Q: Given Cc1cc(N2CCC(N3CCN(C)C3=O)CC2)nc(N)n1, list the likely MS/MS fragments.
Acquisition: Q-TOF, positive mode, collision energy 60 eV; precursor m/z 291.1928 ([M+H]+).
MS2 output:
67.0293	22.2 (C3H3N2+)
80.0498	14.1 (C5H6N+)
82.0654	9.4 (C5H8N+)
95.0606	7.7 (C5H7N2+)
108.0560	60.7 (C5H6N3+)
137.0824	100.0 (C6H9N4+)
139.0872	18.1 (C7H11N2O+)
163.0978	14.5 (C8H11N4+)
CCS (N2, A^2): 172.8
